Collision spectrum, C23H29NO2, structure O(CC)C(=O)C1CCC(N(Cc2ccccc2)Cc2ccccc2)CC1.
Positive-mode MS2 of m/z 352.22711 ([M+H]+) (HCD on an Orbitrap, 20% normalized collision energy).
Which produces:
ProductMz|Relative intensity
352.22717|100
155.10667|54
198.12775|21
81.06982|21
109.06480|18
91.05421|18
181.10136|6
260.16486|5
127.07542|3
